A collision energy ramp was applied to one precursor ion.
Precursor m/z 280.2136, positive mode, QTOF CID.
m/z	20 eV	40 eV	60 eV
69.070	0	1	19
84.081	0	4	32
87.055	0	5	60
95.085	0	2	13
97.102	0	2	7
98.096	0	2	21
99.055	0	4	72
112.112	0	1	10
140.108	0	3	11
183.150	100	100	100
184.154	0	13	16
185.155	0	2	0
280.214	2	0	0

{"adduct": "[M+H]+", "fragments": "183.150 C10H19N2O+; 140.108 C8H14NO+; 99.055 C4H7N2O+; 98.096 C6H12N+; 95.085 C7H11+; 87.055 C3H7N2O+; 84.081 C5H10N+; 69.070 C5H9+", "formula": "C14H25N5O", "smiles": "CCc1nncn1CCNC(=O)N1CCCC(C)CC1", "name": "N-[2-(3-ethyl-4H-1,2,4-triazol-4-yl)ethyl]-4-methylazepane-1-carboxamide"}
